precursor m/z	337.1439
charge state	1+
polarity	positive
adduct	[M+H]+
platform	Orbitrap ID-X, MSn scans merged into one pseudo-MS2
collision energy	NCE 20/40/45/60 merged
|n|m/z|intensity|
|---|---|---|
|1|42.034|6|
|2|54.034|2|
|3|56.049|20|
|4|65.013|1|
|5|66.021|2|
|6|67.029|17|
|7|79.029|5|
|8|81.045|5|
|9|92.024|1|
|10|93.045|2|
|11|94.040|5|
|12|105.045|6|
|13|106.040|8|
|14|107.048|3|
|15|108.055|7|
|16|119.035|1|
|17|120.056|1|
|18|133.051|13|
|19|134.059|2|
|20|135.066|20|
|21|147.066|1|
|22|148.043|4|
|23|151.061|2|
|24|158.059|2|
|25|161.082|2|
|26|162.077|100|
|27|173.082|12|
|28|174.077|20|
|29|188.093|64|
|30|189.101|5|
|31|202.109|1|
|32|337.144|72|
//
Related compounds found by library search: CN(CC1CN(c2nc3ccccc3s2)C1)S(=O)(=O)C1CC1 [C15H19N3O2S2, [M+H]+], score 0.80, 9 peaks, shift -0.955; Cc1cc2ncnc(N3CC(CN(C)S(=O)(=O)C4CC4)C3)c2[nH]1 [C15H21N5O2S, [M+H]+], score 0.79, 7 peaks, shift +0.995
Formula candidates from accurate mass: C14H20N6O2S (-0.7 ppm), C21H20O4 (+1.4 ppm), C15H21N4O3P (+4.5 ppm), C9H15F3N10O (-4.8 ppm); 29 CHNOPSFCl formulas within 5 ppm
Neutral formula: C14H20N6O2S
Proposed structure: CN(CC1CN(c2ncnc3ncn(C)c23)C1)S(=O)(=O)C1CC1
